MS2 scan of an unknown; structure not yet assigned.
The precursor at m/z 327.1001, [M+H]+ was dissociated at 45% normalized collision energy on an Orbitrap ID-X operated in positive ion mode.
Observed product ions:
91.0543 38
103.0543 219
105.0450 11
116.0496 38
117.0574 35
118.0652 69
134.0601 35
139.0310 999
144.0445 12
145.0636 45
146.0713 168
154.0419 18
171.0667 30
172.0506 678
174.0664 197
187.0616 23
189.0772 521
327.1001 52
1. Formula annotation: C17H15ClN4O
2. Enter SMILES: CC(NC(=O)c1cn[nH]c1-c1cccnc1)c1ccc(Cl)cc1
